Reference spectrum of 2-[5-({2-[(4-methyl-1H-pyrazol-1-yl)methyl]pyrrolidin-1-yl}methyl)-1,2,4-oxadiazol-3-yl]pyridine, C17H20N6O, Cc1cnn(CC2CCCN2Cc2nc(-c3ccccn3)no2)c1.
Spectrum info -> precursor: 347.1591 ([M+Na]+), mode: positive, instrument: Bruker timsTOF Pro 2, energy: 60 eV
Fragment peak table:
- ≤ 5 %: 110.059,173.096,151.087,108.054
- 5–30 %: 84.081,108.045,77.040,159.070,69.031
- > 30 %: 96.082
